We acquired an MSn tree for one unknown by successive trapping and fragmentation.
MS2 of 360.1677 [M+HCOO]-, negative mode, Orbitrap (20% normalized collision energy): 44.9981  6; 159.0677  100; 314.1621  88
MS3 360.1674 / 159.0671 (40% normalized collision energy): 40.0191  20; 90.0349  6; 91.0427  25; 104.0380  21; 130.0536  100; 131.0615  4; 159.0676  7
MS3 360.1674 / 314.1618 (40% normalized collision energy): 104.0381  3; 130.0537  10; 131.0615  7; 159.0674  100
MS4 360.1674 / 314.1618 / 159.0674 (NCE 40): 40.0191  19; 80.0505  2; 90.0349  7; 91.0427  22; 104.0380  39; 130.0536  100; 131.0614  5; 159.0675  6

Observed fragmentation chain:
C17H22N5O4-, minus C9H15NO4 gives C8H7N4-
C17H22N5O4-, minus CH2O2 gives C16H20N5O2-, minus C8H13NO2 gives C8H7N4-
1. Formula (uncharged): C16H21N5O2
2. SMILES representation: COCCC1(CNC(=O)Nc2cccc(-n3ccnn3)c2)CC1
